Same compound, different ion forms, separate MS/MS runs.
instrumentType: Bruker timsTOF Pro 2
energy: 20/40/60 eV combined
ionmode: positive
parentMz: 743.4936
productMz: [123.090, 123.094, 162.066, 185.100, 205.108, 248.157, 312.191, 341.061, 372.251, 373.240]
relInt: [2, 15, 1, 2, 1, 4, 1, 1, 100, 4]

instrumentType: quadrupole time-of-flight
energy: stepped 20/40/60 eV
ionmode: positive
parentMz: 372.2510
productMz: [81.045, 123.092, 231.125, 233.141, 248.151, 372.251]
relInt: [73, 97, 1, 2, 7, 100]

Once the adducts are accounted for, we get 371.2432 from 743.4936 as [2M+H]+; 371.2437 from 372.2510 as [M+H]+.
{"formula": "C19H29N7O", "fragments": "from the [M+H]+ precursor, 248.151 C12H18N5O+, 123.092 C7H11N2+, 81.045 C4H5N2+", "smiles": "CNC(=O)c1nc(C)c(C)c(N2CCC(NCc3cn(C(C)C)cn3)C2)n1"}
